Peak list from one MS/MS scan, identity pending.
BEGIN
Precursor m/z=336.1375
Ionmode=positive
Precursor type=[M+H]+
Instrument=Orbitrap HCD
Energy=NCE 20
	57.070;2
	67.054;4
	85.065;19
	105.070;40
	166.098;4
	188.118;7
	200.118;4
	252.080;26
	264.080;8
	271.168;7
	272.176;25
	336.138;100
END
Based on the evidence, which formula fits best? C16H21N3O3S
Compound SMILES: Cc1cccc(CS(=O)(=O)Nc2cnn(C3CCOCC3)c2)c1
